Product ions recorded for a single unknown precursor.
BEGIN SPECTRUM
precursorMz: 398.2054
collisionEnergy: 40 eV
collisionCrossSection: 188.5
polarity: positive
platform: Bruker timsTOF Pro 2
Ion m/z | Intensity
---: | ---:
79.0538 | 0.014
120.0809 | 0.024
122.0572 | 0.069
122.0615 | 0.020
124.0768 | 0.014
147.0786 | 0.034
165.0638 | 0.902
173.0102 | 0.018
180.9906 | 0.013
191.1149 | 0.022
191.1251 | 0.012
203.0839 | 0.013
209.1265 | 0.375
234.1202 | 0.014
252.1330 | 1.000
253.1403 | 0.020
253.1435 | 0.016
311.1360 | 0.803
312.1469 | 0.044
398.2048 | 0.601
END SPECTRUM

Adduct [M+Na]+ -> M = 398.2054 - 22.9892 = 375.2162 Da
Neutral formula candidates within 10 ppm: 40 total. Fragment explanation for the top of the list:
C13H29N9O2S -0.8 ppm, 100%
C20H29N3O4 +1.0 ppm, 98%
C14H30N7O3P +3.7 ppm, 99%
C18H26FN7O -5.6 ppm, 99%
Coverage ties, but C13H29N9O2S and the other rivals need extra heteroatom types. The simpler C20H29N3O4 is right (+1.0 ppm; RDBE 8).
Proposed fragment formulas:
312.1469 C19H19N3Na+, loss of CH10O4
311.1360 C16H20N2NaO3+, loss of C4H9NO
252.1330 C10H19N3NaO3+, loss of C10H10O
209.1265 C9H18N2NaO2+, loss of C11H11NO2
165.0638 C6H10N2NaO2+, loss of C14H19NO2
147.0786 C8H12NaO+, loss of C12H17N3O3
122.0572 C5H9NNaO+, loss of C15H20N2O3
All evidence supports C20H29N3O4 with the connectivity Cc1ccc2c(c1C)OCC2NC(=O)N1CCCC(O)(CC(=O)N(C)C)C1.
